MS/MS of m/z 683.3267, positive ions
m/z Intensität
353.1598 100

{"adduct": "[2M+Na]+", "formula": "C17H22N4O3", "rdbe": "9", "instrument": "Bruker timsTOF Pro 2", "collision_energy": "40 eV", "ccs": "251.9"}
